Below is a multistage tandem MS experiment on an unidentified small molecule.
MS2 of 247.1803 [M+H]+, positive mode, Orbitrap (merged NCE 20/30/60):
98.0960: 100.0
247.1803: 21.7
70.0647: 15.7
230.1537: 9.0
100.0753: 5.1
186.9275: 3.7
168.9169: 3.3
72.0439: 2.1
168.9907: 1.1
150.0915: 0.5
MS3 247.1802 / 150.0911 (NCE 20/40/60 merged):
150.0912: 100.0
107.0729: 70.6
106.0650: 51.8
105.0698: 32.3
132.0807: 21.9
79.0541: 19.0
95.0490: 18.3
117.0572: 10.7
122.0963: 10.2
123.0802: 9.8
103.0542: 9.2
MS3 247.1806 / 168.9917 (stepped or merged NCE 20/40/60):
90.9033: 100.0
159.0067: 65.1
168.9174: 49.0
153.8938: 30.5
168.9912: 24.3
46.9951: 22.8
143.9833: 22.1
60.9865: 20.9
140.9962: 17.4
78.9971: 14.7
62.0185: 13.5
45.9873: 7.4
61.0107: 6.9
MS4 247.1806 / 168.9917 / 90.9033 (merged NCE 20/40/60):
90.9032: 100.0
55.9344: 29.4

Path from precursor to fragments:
C15H23N2O+, minus C6H11N gives C9H12NO+
1. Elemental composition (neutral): C15H22N2O
2. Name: mepivacaine
3. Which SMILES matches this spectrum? Cc1cccc(C)c1NC(=O)C1CCCCN1C
